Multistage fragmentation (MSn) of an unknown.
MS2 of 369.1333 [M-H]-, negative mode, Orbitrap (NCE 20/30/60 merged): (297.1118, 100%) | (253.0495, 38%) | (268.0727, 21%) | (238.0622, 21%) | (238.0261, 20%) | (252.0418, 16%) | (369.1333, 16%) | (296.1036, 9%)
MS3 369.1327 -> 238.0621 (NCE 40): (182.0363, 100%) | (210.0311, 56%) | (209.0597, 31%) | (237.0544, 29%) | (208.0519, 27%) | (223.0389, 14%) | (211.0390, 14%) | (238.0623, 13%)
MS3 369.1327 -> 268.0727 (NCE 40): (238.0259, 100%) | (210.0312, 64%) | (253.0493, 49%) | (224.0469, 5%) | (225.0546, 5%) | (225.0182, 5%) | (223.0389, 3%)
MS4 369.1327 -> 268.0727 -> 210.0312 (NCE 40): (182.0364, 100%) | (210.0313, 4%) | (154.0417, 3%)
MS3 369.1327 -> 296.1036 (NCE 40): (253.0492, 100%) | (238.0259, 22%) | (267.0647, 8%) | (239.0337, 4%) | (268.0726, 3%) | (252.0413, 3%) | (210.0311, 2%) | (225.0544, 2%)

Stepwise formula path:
C21H21O6- -(C5H9O2)-> C16H12O4- -(C3H6O)-> C13H6O3-
C21H21O6- -(C3H5O2)-> C18H16O4-
{"formula": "C21H22O6", "smiles": "CCOc1cc2c(C(=O)O)cc3ccc(OC)c(OCC)c3c2cc1OC"}
